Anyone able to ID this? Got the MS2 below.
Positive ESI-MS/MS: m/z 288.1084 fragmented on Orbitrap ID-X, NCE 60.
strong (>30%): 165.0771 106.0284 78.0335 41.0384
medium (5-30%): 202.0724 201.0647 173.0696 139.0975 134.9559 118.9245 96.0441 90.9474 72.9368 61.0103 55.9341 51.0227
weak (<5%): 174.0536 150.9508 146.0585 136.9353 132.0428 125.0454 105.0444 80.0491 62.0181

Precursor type [M+H]+; M(neutral) = 288.1084 - 1.0073 = 287.1011 Da.
Searched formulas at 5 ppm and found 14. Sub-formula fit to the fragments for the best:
C8H14ClN9O +0.5 ppm, 84%
C13H21NO2S2 -0.9 ppm, 79%
C12H17NO7 +2.2 ppm, 56%
C13H13N5O3 -2.5 ppm, 86%
Parsimony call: C13H13N5O3 (-2.5 ppm, RDBE 10) beats C8H14ClN9O, which covers the fragments equally but needs more heteroatom kinds.
Fragment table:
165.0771 C7H9N4O+, loss of C6H5NO2
106.0284 C6H4NO+, loss of C7H10N4O2
96.0441 C5H6NO+, loss of C8H8N4O2
78.0335 C5H4N+, loss of C8H10N4O3
41.0384 C3H5+, loss of C10H9N5O3
All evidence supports C13H13N5O3 with the connectivity Cc1nnc(NC(=O)c2ccc(C(=O)O)nc2)n1C1CC1.
